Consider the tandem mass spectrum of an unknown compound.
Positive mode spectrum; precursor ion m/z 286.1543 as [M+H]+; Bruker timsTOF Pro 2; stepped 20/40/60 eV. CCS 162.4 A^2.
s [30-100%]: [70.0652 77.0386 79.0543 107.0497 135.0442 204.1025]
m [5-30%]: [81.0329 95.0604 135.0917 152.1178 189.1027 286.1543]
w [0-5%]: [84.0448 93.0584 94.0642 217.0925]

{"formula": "C16H19N3O2", "smiles": "Cn1cc(C2CCCN2C(=O)C2CC2c2ccco2)cn1"}
